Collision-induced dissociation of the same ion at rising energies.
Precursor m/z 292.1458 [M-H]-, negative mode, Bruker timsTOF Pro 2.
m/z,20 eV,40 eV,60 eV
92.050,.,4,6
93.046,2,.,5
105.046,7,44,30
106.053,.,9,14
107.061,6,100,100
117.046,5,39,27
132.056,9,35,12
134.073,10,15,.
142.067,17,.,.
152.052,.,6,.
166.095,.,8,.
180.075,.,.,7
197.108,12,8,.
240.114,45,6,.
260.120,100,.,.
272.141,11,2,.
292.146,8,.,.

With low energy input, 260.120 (C14H15FN3O-) is the prominent product ion; with high energy input, 107.061 (C6H7N2-) is.
Interpreted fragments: 272.141 C15H18N3O2-, 260.120 C14H15FN3O-, 240.114 C14H14N3O-, 142.067 C7H9FNO-, 132.056 C7H6N3-, 117.046 C7H5N2-, 107.061 C6H7N2-, 106.053 C6H6N2-
What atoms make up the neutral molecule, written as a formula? C15H20FN3O2
2D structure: COC1CC(c2ncc[nH]2)N(C(=O)C(F)=C2CCCC2)C1
